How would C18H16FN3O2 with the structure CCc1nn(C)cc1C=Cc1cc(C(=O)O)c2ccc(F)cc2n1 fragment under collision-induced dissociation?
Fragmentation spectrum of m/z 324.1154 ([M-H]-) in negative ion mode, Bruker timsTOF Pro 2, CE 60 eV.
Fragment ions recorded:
# abundant (30-100%)
209.0517
# less abundant (5-30%)
164.0497 184.0567 [C12H7FN-] 221.0650 222.0602 223.0653 236.0666 249.0751 250.0815 260.1187 [C17H14N3-] 264.0960 [C16H11FN3-]
# low abundance (0-5%)
135.0443 177.0628 197.0648 203.0669 210.0612 214.0625 249.0662 249.0840 [C16H10FN2-]
